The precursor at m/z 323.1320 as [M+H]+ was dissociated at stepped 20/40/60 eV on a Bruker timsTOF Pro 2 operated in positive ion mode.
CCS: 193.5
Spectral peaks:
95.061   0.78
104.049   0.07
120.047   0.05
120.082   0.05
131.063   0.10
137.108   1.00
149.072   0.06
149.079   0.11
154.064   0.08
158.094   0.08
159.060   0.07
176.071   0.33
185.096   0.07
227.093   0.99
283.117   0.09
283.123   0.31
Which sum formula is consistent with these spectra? C15H16F2N4O2. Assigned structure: CCC(=O)Nc1cccc(C(=O)Nc2c(C(F)F)n[nH]c2C)c1.
